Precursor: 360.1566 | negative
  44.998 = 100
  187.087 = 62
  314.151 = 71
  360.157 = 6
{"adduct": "[M+HCOO]-", "formula": "C17H21N3O3", "neutral_losses": "CH2O2 (formic acid from the adduct) to 314.151", "smiles": "C1(=O)CCc2cc(NC(=O)NCC3CCCO3)cc3c2N1CC3", "instrument": "Orbitrap ID-X", "collision_energy": "merged NCE 15/20/60"}
